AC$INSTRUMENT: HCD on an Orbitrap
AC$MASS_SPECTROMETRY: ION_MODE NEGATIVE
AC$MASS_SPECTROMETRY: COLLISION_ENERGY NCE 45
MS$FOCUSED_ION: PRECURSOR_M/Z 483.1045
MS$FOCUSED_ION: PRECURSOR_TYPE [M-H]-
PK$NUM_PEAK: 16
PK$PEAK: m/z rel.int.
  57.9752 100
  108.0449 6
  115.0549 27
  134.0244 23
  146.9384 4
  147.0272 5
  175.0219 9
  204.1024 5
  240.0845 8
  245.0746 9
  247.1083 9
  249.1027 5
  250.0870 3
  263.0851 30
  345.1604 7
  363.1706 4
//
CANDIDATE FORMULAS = C25H17FN6O2S (0.0 ppm), C24H24N2O5S2 (-1.8 ppm), C17H21F4N4O6P (-3.5 ppm), C14H28O16S (+4.1 ppm); 230 CHNOPSFCl formulas within 5 ppm
FORMULA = C24H24N2O5S2
RDBE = 14
CLASS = Benzoic acids and derivatives
SMILES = Cc1ccc(C=C2SC(=S)N(CCCCCC(=O)Nc3ccc(C(=O)O)c(O)c3)C2=O)cc1
